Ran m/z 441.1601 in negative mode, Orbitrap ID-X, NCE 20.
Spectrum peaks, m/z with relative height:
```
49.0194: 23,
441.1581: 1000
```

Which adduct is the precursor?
[M-H]-
Possible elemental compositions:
C25H23ClN6 (+0.2 ppm), C20H28F2N4OS2 (+0.3 ppm), C17H21F3N8O3 (-3.4 ppm); 110 CHNOPSFCl formulas within 5 ppm
Deduce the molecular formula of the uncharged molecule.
C25H23ClN6
